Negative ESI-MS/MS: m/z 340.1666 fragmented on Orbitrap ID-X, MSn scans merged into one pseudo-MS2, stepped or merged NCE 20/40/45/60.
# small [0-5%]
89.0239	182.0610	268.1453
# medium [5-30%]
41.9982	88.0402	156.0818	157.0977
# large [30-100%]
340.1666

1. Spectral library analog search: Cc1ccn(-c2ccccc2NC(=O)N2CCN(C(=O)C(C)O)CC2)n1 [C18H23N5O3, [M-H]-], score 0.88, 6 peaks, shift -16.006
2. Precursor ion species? [M-H]-
3. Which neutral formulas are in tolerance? C19H23N3O3 (-0.2 ppm), C16H27ClF3NO (+1.6 ppm), C14H32ClN3S2 (+3.7 ppm); 20 CHNOPSFCl formulas within 5 ppm
4. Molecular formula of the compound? C19H23N3O3
5. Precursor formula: C19H22N3O3-
6. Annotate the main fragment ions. 268.1453 C16H18N3O-; 182.0610 C12H8NO-; 157.0977 C7H13N2O2-; 156.0818 C11H10N-; 88.0402 C3H6NO2-; 41.9982 CNO-
7. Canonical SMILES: COCC(=O)N1CCN(C(=O)c2c[nH]cc2Cc2ccccc2)CC1
